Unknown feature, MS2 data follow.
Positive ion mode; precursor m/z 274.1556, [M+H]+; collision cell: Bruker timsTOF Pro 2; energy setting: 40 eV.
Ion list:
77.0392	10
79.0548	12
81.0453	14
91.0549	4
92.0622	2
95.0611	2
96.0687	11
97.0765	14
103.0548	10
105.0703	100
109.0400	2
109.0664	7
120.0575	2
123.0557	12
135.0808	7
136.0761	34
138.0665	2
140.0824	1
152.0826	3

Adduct [M+H]+ -> M = 274.1556 - 1.0073 = 273.1483 Da
Only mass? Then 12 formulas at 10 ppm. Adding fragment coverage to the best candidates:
C8H19N9S -0.3 ppm, 72%
C12H20FN3O3 -2.0 ppm, 95%
C15H19N3O2 +2.2 ppm, 97%
C10H20ClN7 +5.3 ppm, 69%
C8H16FN9O +7.8 ppm, 97%
Equal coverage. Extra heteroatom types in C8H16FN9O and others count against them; C15H19N3O2 stands (+2.2 ppm, RDBE 8).
Candidate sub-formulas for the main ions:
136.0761 C8H10NO+, loss of C7H10N2O
123.0557 C6H7N2O+, loss of C9H13NO
105.0703 C8H9+, loss of C7H11N3O2
97.0765 C5H9N2+, loss of C10H11NO2
96.0687 C5H8N2+, loss of C10H12NO2
81.0453 C4H5N2+, loss of C11H15NO2
79.0548 C6H7+, loss of C9H13N3O2
Substructure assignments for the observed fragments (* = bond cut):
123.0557 *C(=O)c1cc(C)nn1C
105.0703 *Cc1cccc(C)c1*
97.0765 *c1cc(C)nn1C
96.0687 *c1cc(C)nn1C
Formula C15H19N3O2 - structure COc1c(C)cccc1CNC(=O)c1cc(C)nn1C.
